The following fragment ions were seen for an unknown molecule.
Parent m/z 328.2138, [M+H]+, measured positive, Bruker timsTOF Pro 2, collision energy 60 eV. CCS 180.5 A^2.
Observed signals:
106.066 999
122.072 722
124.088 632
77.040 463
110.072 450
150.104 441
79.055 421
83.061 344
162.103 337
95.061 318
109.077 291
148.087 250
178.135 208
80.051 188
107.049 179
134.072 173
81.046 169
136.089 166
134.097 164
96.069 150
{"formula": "C18H25N5O", "smiles": "Cn1nc(C)cc1N1CCCC(NC(=O)c2ccc(C)c(C)n2)C1"}
